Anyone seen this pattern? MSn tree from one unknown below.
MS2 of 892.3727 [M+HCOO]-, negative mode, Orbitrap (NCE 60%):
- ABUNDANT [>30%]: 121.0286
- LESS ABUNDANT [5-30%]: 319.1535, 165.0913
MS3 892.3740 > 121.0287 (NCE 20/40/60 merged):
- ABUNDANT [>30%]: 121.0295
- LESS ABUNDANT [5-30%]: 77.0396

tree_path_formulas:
C47H58NO16- -(C40H53NO14)-> C7H5O2-
1. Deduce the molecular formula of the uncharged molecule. C46H57NO14
2. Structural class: Prenol lipids
3. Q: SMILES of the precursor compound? CCCCCC(=O)NC(c1ccccc1)C(O)C(=O)OC1CC2(O)C(OC(=O)c3ccccc3)C3C4(OC(C)=O)COC4CC(O)C3(C)C(=O)C(OC(C)=O)C(=C1C)C2(C)C
4. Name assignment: Taxol C
5. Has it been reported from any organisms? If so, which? Taxus cuspidata, Taxus baccata, Taxus wallichiana and 1 more
